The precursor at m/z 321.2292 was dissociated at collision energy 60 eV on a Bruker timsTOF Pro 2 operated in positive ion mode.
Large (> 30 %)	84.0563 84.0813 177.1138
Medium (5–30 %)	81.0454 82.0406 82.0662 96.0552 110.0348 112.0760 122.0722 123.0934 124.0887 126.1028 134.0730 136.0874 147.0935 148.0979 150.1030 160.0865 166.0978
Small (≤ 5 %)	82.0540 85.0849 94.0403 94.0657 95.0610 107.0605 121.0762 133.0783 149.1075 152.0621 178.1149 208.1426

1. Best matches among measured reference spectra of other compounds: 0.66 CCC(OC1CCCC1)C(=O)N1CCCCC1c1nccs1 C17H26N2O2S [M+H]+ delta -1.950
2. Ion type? [M+H]+
3. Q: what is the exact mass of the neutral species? 320.2212
4. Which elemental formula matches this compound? C17H28N4O2
5. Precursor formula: C17H29N4O2+
6. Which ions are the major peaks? 177.1138 C9H13N4+, 84.0813 C5H10N+, 84.0563 C3H6N3+
7. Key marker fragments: 84.0813 = tetrahydropyridinium (piperidine type)
8. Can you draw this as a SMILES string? c1(NC(=O)C2CCCN(C(=O)C(C)(C)C)C2)cnn(C(C)C)c1
